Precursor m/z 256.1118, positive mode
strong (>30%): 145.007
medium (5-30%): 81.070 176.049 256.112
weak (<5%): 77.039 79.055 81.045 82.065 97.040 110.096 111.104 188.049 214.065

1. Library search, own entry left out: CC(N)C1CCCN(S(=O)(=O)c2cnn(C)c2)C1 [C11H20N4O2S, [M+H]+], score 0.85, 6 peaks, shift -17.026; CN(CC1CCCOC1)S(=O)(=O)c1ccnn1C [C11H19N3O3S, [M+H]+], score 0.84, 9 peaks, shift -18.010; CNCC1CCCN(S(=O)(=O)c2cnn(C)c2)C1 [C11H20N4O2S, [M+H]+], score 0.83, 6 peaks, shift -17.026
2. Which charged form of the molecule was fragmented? [M+H-CH3OH]+
3. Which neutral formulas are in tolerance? C12H21N3O3S (+1.3 ppm), C9H20ClF2N5O (-5.9 ppm), C14H19F2NO3 (-8.9 ppm); 28 CHNOPSFCl formulas within 10 ppm
4. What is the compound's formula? C12H21N3O3S
5. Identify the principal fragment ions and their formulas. 214.065 C8H12N3O2S+, 176.049 C5H10N3O2S+, 145.007 C4H5N2O2S+, 110.096 C7H12N+, 82.065 C5H8N+, 81.070 C6H9+
6. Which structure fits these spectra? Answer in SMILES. COC1CCC(N(C)S(=O)(=O)c2cnn(C)c2)CC1
7. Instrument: Bruker timsTOF Pro 2
8. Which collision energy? stepped 20/40/60 eV
9. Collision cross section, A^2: 175.6
